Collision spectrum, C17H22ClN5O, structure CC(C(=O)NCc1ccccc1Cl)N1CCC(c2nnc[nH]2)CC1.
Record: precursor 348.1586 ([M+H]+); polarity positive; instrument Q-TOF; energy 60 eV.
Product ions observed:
peak 122.0717 100 "C6H8N3+" | peak 179.1297 74 "C9H15N4+" | peak 136.0873 49 "C7H10N3+" | peak 110.0971 41 "C7H12N+" | peak 108.0560 24 "C5H6N3+" | peak 151.1233 9 "C9H15N2+" | peak 84.0805 6 "C5H10N+" | peak 121.0633 6 | peak 95.0609 6 "C5H7N2+" | peak 120.0560 5 "C6H6N3+" | peak 109.0768 5 "C6H9N2+" | peak 107.0481 5 "C7H7O+" | peak 96.0558 4 "C4H6N3+" | peak 92.0495 4 "C6H6N+" | peak 82.0651 4 "C5H8N+" | peak 134.0712 4 "C7H8N3+" | peak 78.0341 4 "C5H4N+" | peak 82.0400 4 "C3H4N3+" | peak 108.0816 4 "C7H10N+" | peak 80.0497 3 "C5H6N+"
